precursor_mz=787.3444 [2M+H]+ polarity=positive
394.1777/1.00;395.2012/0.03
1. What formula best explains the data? C22H23N3O4
2. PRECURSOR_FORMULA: C44H47N6O8+
3. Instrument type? Bruker timsTOF Pro 2
4. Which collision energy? 20 eV
5. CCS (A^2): 274.1
